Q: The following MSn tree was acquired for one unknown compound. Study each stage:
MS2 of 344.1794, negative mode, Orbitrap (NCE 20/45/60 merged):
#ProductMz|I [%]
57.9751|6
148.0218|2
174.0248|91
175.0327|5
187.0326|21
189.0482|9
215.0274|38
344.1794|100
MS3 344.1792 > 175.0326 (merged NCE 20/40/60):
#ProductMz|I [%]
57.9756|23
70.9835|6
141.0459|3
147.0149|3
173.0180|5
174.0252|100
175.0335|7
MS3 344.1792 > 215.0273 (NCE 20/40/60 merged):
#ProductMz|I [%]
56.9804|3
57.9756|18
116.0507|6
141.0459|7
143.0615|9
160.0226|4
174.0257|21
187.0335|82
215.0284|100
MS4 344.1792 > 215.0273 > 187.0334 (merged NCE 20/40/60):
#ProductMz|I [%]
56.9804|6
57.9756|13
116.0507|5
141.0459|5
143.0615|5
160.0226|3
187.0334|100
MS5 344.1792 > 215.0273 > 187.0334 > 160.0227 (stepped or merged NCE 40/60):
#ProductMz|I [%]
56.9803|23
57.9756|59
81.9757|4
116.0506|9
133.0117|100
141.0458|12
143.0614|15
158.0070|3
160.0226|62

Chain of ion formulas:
C19H26N3OS- -(C10H19NO)-> C9H7N2S-
C19H26N3OS- -(C8H19N)-> C11H7N2OS- -(CO)-> C10H7N2S- -(CHN)-> C9H6NS-
{"adduct": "[M-H]-", "formula": "C19H27N3OS", "smiles": "c1(SCC(=O)NC(C)(C)CC(C)(C)C)ncc(-c2ccccc2)[nH]1"}
